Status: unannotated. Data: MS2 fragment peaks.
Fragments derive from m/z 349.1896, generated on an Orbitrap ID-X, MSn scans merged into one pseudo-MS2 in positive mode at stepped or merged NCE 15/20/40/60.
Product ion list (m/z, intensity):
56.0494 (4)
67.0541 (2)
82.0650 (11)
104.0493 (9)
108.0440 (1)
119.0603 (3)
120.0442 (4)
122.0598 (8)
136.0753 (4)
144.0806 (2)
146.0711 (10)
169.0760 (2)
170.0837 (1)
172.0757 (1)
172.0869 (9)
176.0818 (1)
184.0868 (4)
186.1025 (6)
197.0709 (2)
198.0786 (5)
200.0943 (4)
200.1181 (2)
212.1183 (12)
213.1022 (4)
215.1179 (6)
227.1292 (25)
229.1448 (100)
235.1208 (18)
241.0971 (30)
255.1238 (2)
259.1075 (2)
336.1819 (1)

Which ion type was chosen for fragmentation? [M]+
Mass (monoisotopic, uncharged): 349.1903
Formula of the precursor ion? C20H23N5O+
Annotate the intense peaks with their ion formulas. 229.1448 C13H17N4+; 227.1292 C13H15N4+; 212.1183 C13H14N3+; 172.0869 C10H10N3+; 146.0711 C8H8N3+; 122.0598 C7H8NO+; 104.0493 C7H6N+; 82.0650 C5H8N+
Mass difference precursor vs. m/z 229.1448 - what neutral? C7H6NO
What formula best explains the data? C20H23N5O
Which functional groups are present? amide, benzene ring, piperidine
Can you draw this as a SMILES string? Cc1cc(C(=O)N2CCC(c3nc(-c4ccccc4)n[nH]3)CC2)c(C)[nH]1
